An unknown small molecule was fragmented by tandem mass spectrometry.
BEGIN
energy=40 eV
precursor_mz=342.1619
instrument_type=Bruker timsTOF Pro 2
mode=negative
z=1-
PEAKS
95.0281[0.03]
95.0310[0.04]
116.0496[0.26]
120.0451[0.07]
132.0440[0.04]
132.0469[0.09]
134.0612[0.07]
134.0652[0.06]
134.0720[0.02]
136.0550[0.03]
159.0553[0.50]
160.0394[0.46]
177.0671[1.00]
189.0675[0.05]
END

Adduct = [M-H]-
Formula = C19H22FN3O2
Groups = amide, tertiary amine, benzene ring, aryl fluoride
Smiles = CN(C)C(CNC(=O)CNC(=O)c1ccccc1)c1cccc(F)c1
